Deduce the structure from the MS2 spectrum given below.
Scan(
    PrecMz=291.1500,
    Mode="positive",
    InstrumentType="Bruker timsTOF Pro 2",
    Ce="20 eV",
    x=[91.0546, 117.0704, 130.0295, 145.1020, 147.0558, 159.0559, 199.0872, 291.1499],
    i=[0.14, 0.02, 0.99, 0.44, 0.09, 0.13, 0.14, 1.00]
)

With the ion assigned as [M+H]+, the free molecule has mass 291.1500 - 1.0073 = 290.1427.
Formula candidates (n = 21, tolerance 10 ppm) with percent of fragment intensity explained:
C16H19FN2O2 -1.1 ppm, 100%
C19H18N2O +2.8 ppm, 100%
C16H22N2OS -8.8 ppm, 100%
Equal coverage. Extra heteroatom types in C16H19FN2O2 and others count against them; C19H18N2O stands (+2.8 ppm, RDBE 12).
So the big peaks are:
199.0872 C12H11N2O+, loss of toluene (C7H8)
159.0559 C9H7N2O+, loss of C10H12
145.1020 C11H13+, loss of C8H6N2O
130.0295 C8H4NO+, loss of C11H15N
91.0546 C7H7+, loss of C12H12N2O; benzyl/tropylium
Portions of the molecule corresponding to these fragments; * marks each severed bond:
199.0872 *C1CCCN1C(=O)c1ccc(C#N)cc1
159.0559 *CN(*)C(=O)c1ccc(C#N)cc1
145.1020 *CCCC(*)Cc1ccccc1
130.0295 *C(=O)c1ccc(C#N)cc1
Correct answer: N#Cc1ccc(C(=O)N2CCCC2Cc2ccccc2)cc1 with formula C19H18N2O
